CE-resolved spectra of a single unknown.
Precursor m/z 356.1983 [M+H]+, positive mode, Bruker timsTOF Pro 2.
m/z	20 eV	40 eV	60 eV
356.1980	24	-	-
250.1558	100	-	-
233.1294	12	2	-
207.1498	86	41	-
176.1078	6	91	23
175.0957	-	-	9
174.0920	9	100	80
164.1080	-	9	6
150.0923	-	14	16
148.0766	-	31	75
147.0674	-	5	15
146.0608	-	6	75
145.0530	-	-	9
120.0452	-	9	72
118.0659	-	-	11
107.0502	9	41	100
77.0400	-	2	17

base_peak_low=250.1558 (C13H20N3O2+); base_peak_high=107.0502 (C7H7O+)
- What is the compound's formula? C20H25N3O3
- Write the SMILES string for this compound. CCN1CC(CN(C)C(=O)NCc2ccc(O)cc2)Oc2ccccc21
